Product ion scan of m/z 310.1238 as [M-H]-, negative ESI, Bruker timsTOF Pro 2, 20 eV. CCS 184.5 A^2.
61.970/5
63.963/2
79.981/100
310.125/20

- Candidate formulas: C9H16F3N7O2 (-2.2 ppm), C14H21N3O3S (+2.3 ppm), C14H24ClF2NS (+7.9 ppm), C14H18FN3O4 (+9.5 ppm); 33 CHNOPSFCl formulas within 10 ppm
- Chemical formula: C14H21N3O3S
- Molecular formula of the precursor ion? C14H20N3O3S-
- MS2 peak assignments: 79.981 H2NO2S-; 61.970 NOS-
- Identified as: N-{[4-(2-methylpiperidine-1-carbonyl)phenyl]methyl}aminosulfonamide
- In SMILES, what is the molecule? c1cc(CNS(N)(=O)=O)ccc1C(=O)N1CCCCC1C
